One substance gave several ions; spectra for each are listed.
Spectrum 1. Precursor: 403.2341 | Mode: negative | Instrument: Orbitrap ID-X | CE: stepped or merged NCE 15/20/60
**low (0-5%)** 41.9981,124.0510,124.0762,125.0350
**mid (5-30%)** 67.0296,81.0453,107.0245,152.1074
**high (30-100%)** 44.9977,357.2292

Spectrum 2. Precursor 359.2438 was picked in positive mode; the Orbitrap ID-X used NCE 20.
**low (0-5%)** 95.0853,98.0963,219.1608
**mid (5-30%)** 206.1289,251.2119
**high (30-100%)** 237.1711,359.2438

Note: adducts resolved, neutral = 358.2359 from 403.2341 as [M+HCOO]-, 358.2365 from 359.2438 as [M+H]+.
Q: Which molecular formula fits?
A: C20H30N4O2
Q: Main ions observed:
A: from the [M+HCOO]- precursor, 357.2292 C20H29N4O2-, 152.1074 C9H14NO-, 107.0245 C5H3N2O-, 81.0453 C4H5N2-, 67.0296 C3H3N2-
Q: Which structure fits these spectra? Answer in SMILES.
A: CN(C(=O)C1CC2(CCC2)C1)C1CCCN(C(=O)Cc2ccn[nH]2)CC1
